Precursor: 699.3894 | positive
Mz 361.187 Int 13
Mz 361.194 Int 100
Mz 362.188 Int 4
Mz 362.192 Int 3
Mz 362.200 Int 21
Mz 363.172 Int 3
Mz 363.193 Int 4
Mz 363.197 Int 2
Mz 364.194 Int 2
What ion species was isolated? [2M+H]+
Monoisotopic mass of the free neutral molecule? 349.1903
Give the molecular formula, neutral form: C20H23N5O
How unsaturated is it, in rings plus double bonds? 12
Instrument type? Bruker timsTOF Pro 2
Energy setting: 20 eV
Collision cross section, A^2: 266.5
